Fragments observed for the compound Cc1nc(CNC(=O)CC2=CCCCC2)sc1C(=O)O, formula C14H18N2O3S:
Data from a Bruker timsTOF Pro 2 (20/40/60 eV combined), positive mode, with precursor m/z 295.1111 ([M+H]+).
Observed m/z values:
dominant (>30%): m/z 95.0861 / 156.0117 / 173.0385 / 295.1114
intermediate (5-30%): m/z 93.0701 / 123.0811 / 155.0277
minor (<5%): m/z 81.0708 / 87.9979 / 100.0222 / 128.0170 / 144.0115
